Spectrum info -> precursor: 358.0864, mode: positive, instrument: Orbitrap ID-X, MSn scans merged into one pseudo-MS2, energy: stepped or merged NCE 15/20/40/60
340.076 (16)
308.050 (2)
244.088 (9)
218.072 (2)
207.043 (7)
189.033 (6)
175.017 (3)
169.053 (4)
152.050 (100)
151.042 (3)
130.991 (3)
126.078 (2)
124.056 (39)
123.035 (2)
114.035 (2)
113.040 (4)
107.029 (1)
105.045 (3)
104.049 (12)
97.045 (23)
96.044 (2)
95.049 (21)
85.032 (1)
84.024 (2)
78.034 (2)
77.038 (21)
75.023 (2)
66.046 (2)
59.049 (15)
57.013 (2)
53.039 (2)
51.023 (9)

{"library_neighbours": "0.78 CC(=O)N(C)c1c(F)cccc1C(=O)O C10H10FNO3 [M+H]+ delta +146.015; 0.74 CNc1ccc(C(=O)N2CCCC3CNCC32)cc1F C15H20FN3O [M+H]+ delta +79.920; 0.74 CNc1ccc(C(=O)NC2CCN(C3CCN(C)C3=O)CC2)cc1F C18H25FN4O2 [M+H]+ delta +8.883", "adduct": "[M+H]+", "candidate_formulas": "C17H12F5NO2 (+0.9 ppm), C14H16FN3O5S (-1.0 ppm), C9H19F3NO8P (-2.6 ppm), C13H15N3O9 (-4.8 ppm); 56 CHNOPSFCl formulas within 5 ppm", "formula": "C14H16FN3O5S", "fragments": "340.076 C14H15FN3O4S+; 152.050 C8H7FNO+; 124.056 C7H7FN+; 97.045 C6H6F+; 77.038 C6H5+", "diagnostic_ions": "77.038 = phenyl", "smiles": "COCCn1cc(S(=O)(=O)Nc2c(F)ccc(C)c2C(=O)O)cn1"}
